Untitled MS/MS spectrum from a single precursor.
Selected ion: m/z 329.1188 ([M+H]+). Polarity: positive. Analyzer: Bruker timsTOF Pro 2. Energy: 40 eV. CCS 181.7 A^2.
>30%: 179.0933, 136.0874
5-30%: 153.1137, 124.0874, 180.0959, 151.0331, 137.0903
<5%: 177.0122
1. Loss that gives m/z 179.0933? C7H6N2S
2. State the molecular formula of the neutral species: C15H16N6OS
3. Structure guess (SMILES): c1ccc2nc(NC(=O)NCc3nnc4n3CCCC4)sc2c1
4. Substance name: 1-(1,3-benzothiazol-2-yl)-3-({5H,6H,7H,8H-[1,2,4]triazolo[4,3-a]pyridin-3-yl}methyl)urea
